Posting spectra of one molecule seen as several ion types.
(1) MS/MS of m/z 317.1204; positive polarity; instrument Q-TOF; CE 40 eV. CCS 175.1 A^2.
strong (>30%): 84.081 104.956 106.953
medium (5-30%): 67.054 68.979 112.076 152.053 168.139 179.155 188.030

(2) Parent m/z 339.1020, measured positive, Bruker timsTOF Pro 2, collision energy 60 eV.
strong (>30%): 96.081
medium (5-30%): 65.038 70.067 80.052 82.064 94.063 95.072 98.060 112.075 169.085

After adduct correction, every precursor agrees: 316.1131 from 317.1204 as [M+H]+; 316.1128 from 339.1020 as [M+Na]+.
{"formula": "C13H21ClN4OS", "fragments": "from the [M+H]+ precursor, 179.155 C11H19N2+; 168.139 C10H18NO+; 112.076 C6H10NO+; 84.081 C5H10N+; 67.054 C5H7+", "smiles": "n1nc(CNC2(C(=O)NCC(C)C)CCCC2)c(Cl)s1"}
